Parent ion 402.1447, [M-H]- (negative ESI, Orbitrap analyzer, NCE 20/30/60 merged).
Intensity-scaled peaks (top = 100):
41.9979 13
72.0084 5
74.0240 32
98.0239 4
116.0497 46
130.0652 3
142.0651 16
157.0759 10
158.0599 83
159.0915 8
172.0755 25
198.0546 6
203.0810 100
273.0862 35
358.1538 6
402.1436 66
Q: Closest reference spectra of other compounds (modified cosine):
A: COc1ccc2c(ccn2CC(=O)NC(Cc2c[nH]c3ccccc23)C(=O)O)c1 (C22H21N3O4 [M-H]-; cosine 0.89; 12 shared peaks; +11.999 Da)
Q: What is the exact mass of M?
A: 403.1532
Q: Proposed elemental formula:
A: C23H21N3O4
Q: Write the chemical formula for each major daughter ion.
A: 273.0862 C14H13N2O4-, 203.0810 C11H11N2O2-, 158.0599 C10H8NO-, 116.0497 C8H6N-, 74.0240 C2H4NO2-
Q: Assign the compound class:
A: Carboxylic acids and derivatives
Q: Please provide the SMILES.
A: O=C(Cn1c(=O)cc(C)c2ccccc21)NC(Cc1c[nH]c2ccccc12)C(=O)O
